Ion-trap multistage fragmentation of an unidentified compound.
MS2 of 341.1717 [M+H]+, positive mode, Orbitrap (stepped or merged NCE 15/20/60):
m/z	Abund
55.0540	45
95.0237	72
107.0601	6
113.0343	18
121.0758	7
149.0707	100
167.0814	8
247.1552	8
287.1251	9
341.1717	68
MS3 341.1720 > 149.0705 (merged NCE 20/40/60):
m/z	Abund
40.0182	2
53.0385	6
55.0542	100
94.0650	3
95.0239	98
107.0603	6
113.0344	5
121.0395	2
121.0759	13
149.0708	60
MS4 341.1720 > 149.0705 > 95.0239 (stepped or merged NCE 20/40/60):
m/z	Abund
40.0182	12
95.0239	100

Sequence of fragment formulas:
C17H21N6O2+ -(C9H12N4O)-> C8H9N2O+ -(C4H6)-> C4H3N2O+
What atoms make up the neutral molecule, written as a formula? C17H20N6O2. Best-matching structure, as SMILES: CCn1c(C)cc2[nH]nc(NC(=O)c3ccnn3C3CCC3)c2c1=O.
